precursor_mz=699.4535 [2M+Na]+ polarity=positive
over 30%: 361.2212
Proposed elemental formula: C17H30N4O3
Assign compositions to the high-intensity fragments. 361.2212 C17H30N4NaO3+
Which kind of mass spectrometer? Bruker timsTOF Pro 2
CE: 20/40/60 eV combined
CCS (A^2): 264.4
